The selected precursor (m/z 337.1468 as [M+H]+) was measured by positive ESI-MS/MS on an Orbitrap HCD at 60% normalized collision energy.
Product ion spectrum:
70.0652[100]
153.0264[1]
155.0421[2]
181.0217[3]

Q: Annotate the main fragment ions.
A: 70.0652 C4H8N+
Q: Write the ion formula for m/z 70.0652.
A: C4H8N+
Q: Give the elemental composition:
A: C16H18F2N4O2
Q: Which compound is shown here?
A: 2-[3-(2,4-DIFLUOROPHENYL)-1,2,4-OXADIAZOL-5-YL]-N-(PROPAN-2-YL)PYRROLIDINE-1-CARBOXAMIDE
Q: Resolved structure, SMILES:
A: CC(C)NC(=O)N1CCCC1c1nc(-c2ccc(F)cc2F)no1
